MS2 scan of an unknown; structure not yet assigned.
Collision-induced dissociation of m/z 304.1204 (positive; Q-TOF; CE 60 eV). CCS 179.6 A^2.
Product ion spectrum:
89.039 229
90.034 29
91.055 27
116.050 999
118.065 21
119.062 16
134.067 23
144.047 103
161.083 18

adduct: [M+H]+
precursor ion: C17H14N5O+
formula: C17H13N5O
rdbe: 14
smiles: O=C(Nc1cccc(-c2nnc[nH]2)c1)c1cccc2cc[nH]c12
